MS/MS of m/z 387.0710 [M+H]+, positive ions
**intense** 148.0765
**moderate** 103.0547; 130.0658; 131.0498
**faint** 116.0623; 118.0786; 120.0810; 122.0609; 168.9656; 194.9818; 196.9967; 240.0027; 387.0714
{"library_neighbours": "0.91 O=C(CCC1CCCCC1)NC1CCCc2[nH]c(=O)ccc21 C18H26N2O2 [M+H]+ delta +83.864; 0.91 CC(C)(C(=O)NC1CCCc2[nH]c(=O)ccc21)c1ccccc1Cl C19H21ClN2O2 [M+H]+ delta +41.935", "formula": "C19H19BrN2O2", "smiles": "O=C(NC1CCCc2[nH]c(=O)ccc21)C1(c2cccc(Br)c2)CC1", "instrument": "Bruker timsTOF Pro 2", "collision_energy": "40 eV", "ccs": "188.5"}
